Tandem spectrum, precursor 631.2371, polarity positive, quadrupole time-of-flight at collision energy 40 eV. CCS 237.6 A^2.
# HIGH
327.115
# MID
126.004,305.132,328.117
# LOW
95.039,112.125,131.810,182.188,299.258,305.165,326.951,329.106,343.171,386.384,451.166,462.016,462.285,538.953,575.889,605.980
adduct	[2M+Na]+
formula	C16H20N2O2S
rdbe	8
smiles	COCC(Cc1ccccc1)N(C)C(=O)c1scnc1C
name	N-(1-methoxy-3-phenylpropan-2-yl)-N,4-dimethyl-1,3-thiazole-5-carboxamide
